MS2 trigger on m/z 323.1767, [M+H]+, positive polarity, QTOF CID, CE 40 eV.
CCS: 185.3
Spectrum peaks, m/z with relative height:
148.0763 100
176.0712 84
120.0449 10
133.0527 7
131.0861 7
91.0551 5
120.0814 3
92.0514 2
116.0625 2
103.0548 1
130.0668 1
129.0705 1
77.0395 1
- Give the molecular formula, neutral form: C20H22N2O2
- Annotated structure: Cc1ccccc1C1CC1NC(=O)c1ccc2c(c1)N(C)CCO2
